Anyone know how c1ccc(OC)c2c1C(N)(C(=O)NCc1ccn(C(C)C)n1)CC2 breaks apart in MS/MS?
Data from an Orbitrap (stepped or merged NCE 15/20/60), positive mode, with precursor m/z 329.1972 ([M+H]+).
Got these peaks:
Ion m/z: 81.0444,99.0549,115.0539,117.0696,123.0916,133.0645,140.1183,145.0645,173.0598,225.1024,253.0971,295.1443,312.1707
int: 100,5,10,2,64,11,3,16,4,2,13,6,82
